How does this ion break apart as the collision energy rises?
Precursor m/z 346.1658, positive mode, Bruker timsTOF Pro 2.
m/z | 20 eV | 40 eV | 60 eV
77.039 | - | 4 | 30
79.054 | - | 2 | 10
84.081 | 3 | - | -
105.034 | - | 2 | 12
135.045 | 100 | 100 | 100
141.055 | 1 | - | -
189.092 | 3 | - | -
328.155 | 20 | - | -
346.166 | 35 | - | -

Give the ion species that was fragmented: [M+H]+. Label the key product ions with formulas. 328.155 C19H22NO4+, 135.045 C8H7O2+, 105.034 C7H5O+, 77.039 C6H5+. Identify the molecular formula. C19H23NO5. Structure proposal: O=C(O)C1CCC(C(=O)N(Cc2ccc3c(c2)OCO3)CC2CC2)C1.
